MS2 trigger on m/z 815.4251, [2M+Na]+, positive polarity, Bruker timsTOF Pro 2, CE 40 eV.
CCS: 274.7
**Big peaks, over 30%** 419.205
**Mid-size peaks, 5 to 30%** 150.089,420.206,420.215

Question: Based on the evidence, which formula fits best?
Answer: C22H28N4O3
Question: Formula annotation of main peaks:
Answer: 419.205 C22H28N4NaO3+, 150.089 C7H13NNaO+
Question: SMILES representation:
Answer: CC(C)CC(=O)N1CCC(NC(=O)c2ncccc2OCc2ccncc2)CC1
